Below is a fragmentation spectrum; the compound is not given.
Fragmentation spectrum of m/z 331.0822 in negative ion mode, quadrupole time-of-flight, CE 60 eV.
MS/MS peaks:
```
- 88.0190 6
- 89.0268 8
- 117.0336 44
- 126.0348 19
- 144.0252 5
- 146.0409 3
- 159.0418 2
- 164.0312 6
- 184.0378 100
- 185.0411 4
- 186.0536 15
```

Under [M-H]-, neutral M equals 331.0822 + 1.0073 = 332.0895 Da.
The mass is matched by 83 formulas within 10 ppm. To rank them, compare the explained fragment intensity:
C11H9FN10O2 +0.2 ppm, 100%
C13H12F4N4O2 -0.5 ppm, 100%
C10H16N6O5S -2.4 ppm, 100%
C16H11F3N4O +3.0 ppm, 100%
Candidates C16H11F3N4O and C11H9FN10O2 share identical fragment coverage; final call C16H11F3N4O (+3.0 ppm, RDBE 12).
Explained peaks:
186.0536 C9H7F3N-, loss of C7H3N3O
184.0378 C9H5F3N-, loss of C7H5N3O
164.0312 C9H4F2N-, loss of C7H6FN3O
144.0252 C9H3FN-, loss of C7H7F2N3O
126.0348 C9H4N-, loss of C7H6F3N3O
Substructures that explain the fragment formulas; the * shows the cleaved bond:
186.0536 *N1CCc2c1cccc2C(F)(F)F
184.0378 *N1CCc2c1cccc2C(F)(F)F
Verdict: C1Cc2c(cccc2C(F)(F)F)N1C(=O)c1ccc2[nH]nnc2c1 (formula C16H11F3N4O).
